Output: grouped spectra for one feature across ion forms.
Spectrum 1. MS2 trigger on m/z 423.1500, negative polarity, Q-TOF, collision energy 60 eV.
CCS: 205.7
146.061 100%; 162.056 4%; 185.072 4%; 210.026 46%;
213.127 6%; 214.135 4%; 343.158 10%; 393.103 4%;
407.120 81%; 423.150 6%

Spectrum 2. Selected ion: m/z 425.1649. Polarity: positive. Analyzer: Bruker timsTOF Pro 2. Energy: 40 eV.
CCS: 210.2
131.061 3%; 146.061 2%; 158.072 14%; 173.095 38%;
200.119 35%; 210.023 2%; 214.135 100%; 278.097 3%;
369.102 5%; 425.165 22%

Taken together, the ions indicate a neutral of 424.1573 from 423.1500 as [M-H]-; 424.1576 from 425.1649 as [M+H]+.
1. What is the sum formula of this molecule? C22H24N4O3S
2. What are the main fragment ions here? from the [M+H]+ precursor, 369.102 C18H17N4O3S+, 214.135 C13H16N3+, 200.119 C12H14N3+, 158.072 C9H8N3+
3. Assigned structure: CC(C)(C)c1cc(NS(=O)(=O)c2ccc3c(c2)CCC(=O)N3)n(-c2ccccc2)n1
